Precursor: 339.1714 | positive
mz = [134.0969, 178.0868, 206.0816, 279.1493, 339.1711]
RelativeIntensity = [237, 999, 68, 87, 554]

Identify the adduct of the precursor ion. [M+H]+
Chemical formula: C20H22N2O3
Any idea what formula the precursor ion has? C20H23N2O3+
Fragmentation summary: 279.1493 C18H19N2O+, 206.0816 C11H12NO3+, 178.0868 C10H12NO2+, 134.0969 C9H12N+
Groups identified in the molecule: ester; amide; methoxy; aniline nitrogen; benzene ring
Translate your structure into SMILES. COC(=O)CNc1ccc(CC(=O)N2CCCc3ccccc32)cc1
Instrument: Bruker timsTOF Pro 2
CE: 20 eV
Collision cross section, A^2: 188.1
